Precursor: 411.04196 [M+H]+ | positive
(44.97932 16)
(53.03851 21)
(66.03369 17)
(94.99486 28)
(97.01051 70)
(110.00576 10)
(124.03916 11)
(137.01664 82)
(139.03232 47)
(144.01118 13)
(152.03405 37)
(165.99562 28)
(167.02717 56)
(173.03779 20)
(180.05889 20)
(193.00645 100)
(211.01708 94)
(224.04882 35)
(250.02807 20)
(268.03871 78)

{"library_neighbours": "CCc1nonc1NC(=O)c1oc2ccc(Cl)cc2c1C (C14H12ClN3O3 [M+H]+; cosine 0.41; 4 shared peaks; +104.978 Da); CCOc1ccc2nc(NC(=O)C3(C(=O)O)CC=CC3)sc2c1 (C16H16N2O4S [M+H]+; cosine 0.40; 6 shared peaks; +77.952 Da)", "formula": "C15H14N4O6S2", "precursor_ion": "C15H15N4O6S2+", "class": "Lactams / Beta lactams", "groups": "carboxylic acid; amide; lactam; thioether; thiazole", "smiles": "O=C(O)CC=C(C(=O)NC1C(=O)N2C(C(=O)O)=CCSC12)c1csc(N)n1", "name": "ceftibuten", "instrument": "Orbitrap ID-X, MSn scans merged into one pseudo-MS2", "collision_energy": "stepped or merged NCE 20/30/40/60"}
